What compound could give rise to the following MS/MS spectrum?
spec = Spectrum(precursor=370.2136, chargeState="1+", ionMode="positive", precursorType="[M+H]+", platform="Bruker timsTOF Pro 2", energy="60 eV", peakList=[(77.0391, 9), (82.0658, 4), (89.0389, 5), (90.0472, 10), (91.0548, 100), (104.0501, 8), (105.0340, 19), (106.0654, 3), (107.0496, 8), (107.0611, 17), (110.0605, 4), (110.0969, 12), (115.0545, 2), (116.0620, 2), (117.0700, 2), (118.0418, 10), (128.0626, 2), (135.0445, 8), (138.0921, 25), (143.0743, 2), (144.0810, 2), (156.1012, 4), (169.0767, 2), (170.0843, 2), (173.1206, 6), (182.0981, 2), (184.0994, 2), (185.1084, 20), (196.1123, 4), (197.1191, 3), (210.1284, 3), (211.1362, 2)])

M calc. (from [M+H]+): 370.2136 - 1.0073 = 369.2063 Da
Accurate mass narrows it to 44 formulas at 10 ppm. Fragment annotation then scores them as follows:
C14H27N9OS +1.1 ppm, 93%
C21H27N3O3 +2.9 ppm, 99%
C15H28N7O2P +5.7 ppm, 95%
C16H25F2N7O -6.9 ppm, 96%
C14H24FN9O2 +7.1 ppm, 97%
Since C21H27N3O3 explains more fragment intensity than any rival, it was chosen (+2.9 ppm, RDBE 10).
Which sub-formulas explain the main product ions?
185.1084 C12H13N2+, loss of C9H15NO3
138.0921 C8H12NO+, loss of C13H16N2O2
107.0611 C6H7N2+, loss of C15H21NO3
105.0340 C7H5O+, loss of C14H23N3O2; benzoyl
91.0548 C7H7+, loss of C14H21N3O3; benzyl/tropylium
These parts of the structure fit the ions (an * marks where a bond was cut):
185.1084 *c1ccc(Cn2nc(C)cc2C)cc1
107.0611 *Cn1nc(C)cc1C
105.0340 *C(=O)c1ccc(*)cc1
91.0548 *Cc1ccc(*)cc1
The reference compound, Cc1cc(C)n(Cc2ccc(C(=O)N3CCCCC3CCC(=O)O)cc2)n1, has the formula C21H27N3O3.
